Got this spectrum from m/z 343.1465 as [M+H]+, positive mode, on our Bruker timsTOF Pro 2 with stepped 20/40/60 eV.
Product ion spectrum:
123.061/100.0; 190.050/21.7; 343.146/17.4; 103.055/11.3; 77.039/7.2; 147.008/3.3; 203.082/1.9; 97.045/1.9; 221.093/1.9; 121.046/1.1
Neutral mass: 342.1380. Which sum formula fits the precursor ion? C19H20FN2O3+. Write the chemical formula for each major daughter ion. 190.050 C10H8NO3+; 147.008 C8H3O3+; 123.061 C8H8F+. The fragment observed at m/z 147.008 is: C8H3O3+. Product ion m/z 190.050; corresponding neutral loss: C9H12FN. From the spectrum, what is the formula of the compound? C19H19FN2O3. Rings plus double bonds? 11. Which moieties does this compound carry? amide; lactam; benzene ring; aryl fluoride. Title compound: N-[(4-fluoro-2-methylphenyl)methyl]-N-methyl-5-oxo-2,3,4,5-tetrahydro-1,4-benzoxazepine-7-carboxamide. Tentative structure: Cc1cc(F)ccc1CN(C)C(=O)c1ccc2c(c1)C(=O)NCCO2.
